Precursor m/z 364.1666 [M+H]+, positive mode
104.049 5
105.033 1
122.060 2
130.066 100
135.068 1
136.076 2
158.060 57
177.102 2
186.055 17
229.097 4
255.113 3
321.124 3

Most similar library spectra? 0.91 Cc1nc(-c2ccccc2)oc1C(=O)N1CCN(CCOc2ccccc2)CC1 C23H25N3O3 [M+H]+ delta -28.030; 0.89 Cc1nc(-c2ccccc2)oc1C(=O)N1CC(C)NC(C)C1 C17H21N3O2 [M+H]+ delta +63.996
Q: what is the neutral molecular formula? C21H21N3O3
SMILES: Cc1nc(-c2ccccc2)oc1C(=O)N1CCN(c2ccc(O)cc2)CC1
Common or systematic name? 4-[4-(4-methyl-2-phenyl-1,3-oxazole-5-carbonyl)piperazin-1-yl]phenol
MS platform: Bruker timsTOF Pro 2
CE: 40 eV
CCS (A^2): 198.1
